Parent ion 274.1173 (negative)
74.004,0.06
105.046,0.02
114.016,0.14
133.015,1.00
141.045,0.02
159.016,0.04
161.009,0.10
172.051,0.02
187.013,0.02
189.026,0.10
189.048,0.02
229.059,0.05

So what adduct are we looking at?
[M-H]-
What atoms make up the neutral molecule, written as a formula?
C12H16F3N3O
Looking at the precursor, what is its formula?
C12H15F3N3O-
Major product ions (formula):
229.059 C10H8F3N2O-; 159.016 C6H2F3N2-; 133.015 C5H2F3N-; 114.016 C5H2F2N-; 74.004 C5N-
SMILES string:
CN(C)C1CCN(C(=O)c2c[nH]c(C(F)(F)F)c2)C1
Which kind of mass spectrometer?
Bruker timsTOF Pro 2
CE:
60 eV
CCS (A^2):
163.3
